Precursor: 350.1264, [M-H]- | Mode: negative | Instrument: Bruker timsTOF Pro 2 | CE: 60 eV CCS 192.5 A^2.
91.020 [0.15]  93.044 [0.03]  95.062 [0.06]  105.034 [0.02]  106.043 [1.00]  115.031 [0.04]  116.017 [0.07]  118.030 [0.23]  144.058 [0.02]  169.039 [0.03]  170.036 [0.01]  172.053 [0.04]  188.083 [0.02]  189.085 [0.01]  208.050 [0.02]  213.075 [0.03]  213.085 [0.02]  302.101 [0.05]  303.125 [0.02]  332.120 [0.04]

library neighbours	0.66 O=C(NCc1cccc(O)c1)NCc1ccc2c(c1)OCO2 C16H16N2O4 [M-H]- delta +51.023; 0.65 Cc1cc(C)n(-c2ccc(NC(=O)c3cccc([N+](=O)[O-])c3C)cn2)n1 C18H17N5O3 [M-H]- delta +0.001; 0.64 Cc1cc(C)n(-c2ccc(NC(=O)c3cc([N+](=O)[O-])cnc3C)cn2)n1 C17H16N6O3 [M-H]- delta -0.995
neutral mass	351.1331
formula	C18H17N5O3
fragments	118.030 C7H4NO-, 116.017 C7H2NO-, 95.062 C5H7N2-
smiles	n1c(C)cc(C)n1-c1ccc(NC(=O)c2ccc(C)c([N+](=O)[O-])c2)cn1
